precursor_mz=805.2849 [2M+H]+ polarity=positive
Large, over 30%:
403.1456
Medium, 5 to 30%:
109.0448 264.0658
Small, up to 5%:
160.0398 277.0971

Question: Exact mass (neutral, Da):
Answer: 402.1380
Question: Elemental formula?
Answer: C24H19FN2O3
Question: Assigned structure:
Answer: c1cccc(CN(C)C(=O)c2cccc(CN3C(=O)c4ccccc4C3=O)c2)c1F
Question: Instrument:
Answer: Bruker timsTOF Pro 2
Question: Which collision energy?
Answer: 20/40/60 eV combined
Question: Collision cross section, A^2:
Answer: 268.9
